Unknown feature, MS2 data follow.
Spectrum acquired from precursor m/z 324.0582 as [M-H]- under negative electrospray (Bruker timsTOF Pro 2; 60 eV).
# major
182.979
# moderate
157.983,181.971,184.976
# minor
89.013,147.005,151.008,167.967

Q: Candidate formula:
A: C14H16ClN3O2S
Q: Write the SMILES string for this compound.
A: CC(C)C(NC(C)=O)C(=O)Nc1nc2ccc(Cl)cc2s1
